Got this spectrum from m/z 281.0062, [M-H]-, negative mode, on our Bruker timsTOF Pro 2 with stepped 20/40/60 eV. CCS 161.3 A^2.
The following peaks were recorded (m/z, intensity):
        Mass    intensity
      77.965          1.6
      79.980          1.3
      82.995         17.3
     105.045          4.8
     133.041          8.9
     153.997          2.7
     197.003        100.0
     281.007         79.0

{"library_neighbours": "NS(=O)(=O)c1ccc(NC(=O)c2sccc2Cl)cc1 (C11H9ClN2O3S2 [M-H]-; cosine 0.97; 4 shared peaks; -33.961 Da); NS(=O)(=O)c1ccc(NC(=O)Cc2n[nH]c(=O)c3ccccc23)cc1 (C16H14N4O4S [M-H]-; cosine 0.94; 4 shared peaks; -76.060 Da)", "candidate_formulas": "C11H10N2O3S2 (+0.7 ppm), C10H10Cl2F2N2O (-1.2 ppm), C6H11ClN6OS2 (+3.7 ppm); 63 CHNOPSFCl formulas within 10 ppm", "formula": "C11H10N2O3S2", "rdbe": "8", "smiles": "c1cc(NC(=O)c2cccs2)ccc1S(N)(=O)=O"}
